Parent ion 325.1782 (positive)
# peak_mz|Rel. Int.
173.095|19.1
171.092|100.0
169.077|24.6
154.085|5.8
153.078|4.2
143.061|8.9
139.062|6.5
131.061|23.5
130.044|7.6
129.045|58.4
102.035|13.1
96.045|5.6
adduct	[M+H]+
neutral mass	324.1699
formula	C17H20N6O
precursor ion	C17H21N6O+
fragments	171.092 C11H11N2+; 169.077 C11H9N2+; 131.061 C8H7N2+; 129.045 C8H5N2+; 102.035 C7H4N+
smiles	CN(Cc1cc(=O)[nH]c(N)n1)C1CCN(c2ccc(C#N)cc2)C1
instrument	Bruker timsTOF Pro 2
collision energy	40 eV
ccs	180.1
